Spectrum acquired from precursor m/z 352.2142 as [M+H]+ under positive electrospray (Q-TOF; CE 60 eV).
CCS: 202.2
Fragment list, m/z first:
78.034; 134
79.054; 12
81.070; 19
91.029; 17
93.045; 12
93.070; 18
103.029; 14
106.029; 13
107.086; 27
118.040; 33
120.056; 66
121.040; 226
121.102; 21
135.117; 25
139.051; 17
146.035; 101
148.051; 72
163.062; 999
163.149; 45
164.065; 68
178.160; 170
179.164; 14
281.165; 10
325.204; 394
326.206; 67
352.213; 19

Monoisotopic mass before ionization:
351.2059
Looking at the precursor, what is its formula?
C20H26N5O+
Label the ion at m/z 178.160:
C12H20N+
What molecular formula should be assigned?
C20H25N5O
Q: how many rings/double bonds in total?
11
What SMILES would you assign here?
CC(NC(=O)c1ccc(-n2cncn2)nc1)C12CC3CC(CC(C3)C1)C2
